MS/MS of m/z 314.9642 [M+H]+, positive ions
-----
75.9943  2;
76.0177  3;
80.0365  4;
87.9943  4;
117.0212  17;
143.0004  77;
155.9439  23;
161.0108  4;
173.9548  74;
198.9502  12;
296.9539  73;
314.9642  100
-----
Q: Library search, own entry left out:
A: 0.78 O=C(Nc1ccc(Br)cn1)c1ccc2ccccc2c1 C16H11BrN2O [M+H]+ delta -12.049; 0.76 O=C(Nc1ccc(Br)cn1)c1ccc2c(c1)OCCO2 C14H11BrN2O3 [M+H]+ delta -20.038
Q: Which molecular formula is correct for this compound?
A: C10H8BrClN4O
Q: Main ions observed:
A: 296.9539 C10H7BrClN4+; 198.9502 C6H4BrN2O+; 155.9439 C5H3BrN+; 143.0004 C5H4ClN2O+; 117.0212 C4H6ClN2+; 80.0365 C4H4N2+; 76.0177 C5H2N+
Q: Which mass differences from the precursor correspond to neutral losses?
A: H2O (water) to 296.9539
Q: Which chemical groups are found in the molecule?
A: amide; pyridine; pyrazole; aryl chloride; aryl bromide
Q: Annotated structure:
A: Cn1ncc(Cl)c1C(=O)Nc1ccc(Br)cn1
Q: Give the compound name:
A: N-(5-bromo-2-pyridinyl)-4-chloro-1-methyl-1H-pyrazole-5-carboxamide
Q: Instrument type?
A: Orbitrap ID-X
Q: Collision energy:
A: stepped or merged NCE 20/30/60
